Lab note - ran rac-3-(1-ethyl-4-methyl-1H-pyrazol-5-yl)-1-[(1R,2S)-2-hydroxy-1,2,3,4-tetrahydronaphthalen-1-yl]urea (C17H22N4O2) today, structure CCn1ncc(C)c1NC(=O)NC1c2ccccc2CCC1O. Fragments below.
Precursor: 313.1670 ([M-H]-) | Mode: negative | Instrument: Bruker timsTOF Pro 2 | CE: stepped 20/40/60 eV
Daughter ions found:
strong (>30%): 96.057 188.072
medium (5-30%): 124.088 143.050 160.077
weak (<5%): 144.081
Collision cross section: 178.2
